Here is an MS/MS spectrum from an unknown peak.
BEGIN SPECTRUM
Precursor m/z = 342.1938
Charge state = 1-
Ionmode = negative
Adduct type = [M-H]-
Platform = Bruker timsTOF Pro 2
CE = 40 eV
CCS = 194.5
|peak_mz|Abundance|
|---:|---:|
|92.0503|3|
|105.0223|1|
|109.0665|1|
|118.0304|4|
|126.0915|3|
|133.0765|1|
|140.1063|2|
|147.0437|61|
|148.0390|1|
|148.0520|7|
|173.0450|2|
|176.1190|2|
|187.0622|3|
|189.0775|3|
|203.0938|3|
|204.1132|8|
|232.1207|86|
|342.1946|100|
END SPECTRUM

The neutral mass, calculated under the [M-H]- assumption, is 342.1938 + 1.0073 = 343.2011 Da.
Accurate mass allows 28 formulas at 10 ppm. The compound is C18H25N5O2 (+0.7 ppm, 9 rings plus double bonds).
Explaining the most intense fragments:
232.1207 C11H14N5O-, loss of C7H10O
204.1132 C11H14N3O-, loss of C7H10N2O
203.0938 C10H11N4O-, loss of C8H13NO
148.0520 C7H6N3O-, loss of C11H18N2O
Structural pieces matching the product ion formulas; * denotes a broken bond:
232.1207 *N1CCN(Cc2cc(=O)n3nccc3[nH]2)CC1
148.0520 *Cc1cc(=O)n2nccc2[nH]1
So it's O=C(CC1CCCC1)N1CCN(Cc2cc(=O)n3nccc3[nH]2)CC1, which fits C18H25N5O2.
